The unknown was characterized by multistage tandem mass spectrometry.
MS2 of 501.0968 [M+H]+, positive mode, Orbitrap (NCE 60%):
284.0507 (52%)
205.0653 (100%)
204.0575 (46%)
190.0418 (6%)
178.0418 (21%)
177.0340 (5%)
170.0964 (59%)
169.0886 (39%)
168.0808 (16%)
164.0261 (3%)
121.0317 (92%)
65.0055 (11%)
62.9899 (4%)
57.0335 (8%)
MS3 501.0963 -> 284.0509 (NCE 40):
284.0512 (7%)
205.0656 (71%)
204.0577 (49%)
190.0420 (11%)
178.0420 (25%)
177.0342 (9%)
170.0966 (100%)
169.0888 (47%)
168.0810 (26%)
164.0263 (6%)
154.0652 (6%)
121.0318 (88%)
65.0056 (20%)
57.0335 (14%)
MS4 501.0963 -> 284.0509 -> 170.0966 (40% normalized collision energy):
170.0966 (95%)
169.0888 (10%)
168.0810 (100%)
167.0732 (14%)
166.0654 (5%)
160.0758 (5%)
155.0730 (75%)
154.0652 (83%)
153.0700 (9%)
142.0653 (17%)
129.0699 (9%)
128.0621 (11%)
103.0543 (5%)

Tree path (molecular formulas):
C21H21ClF3N4O3S+ -(C8H6F3N3O)-> C13H15ClNO2S+ -(CH3ClO2S)-> C12H12N+
Molecular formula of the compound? C21H20ClF3N4O3S. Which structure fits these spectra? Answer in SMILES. Clc1ccc2c(c1)cc(Cn1c(=O)n(CC(F)(F)F)c3ccncc31)n2CCCS(C)(=O)=O. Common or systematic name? Rilematovir.
